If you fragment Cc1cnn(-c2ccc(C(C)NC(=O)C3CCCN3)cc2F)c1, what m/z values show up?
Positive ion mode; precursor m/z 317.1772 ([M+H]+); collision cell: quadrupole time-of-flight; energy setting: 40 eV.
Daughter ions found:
**Tall [above 30% of base peak]** 203.098 [C12H12FN2+]
**Medium [5-30%]** 70.065 [C4H8N+] 148.057 [C9H7FN+] 161.064 [C10H8FN+] 162.071 [C10H9FN+] 176.088 [C11H11FN+] 188.074 [C11H9FN2+]
**Short [below 5%]** 115.055 129.071 135.061 147.055 156.082 168.069 [C11H8N2+] 183.092 [C12H11N2+] 220.125 [C12H15FN3+]
CCS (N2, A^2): 188.1
